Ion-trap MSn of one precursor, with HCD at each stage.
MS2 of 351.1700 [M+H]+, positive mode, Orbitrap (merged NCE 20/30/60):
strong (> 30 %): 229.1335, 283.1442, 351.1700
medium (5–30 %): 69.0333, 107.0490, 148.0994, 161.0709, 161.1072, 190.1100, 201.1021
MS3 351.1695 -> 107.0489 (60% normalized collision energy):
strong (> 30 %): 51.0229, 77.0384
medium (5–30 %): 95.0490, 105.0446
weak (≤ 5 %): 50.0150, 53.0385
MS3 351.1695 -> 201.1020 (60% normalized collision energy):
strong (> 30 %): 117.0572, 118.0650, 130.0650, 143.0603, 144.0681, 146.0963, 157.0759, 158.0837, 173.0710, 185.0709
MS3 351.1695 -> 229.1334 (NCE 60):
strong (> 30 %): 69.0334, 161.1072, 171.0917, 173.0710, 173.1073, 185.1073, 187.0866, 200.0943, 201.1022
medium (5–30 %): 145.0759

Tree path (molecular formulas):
C21H23N2O3+ -(C14H16N2O2)-> C7H7O+
C21H23N2O3+ -(C9H10O2)-> C12H13N2O+
C21H23N2O3+ -(C7H6O2)-> C14H17N2O+
- Molecular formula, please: C21H22N2O3
- Structure, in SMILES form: O=C(COc1ccccc1)Nc1ccc2c(c1)N(C(=O)C1CC1)CCC2
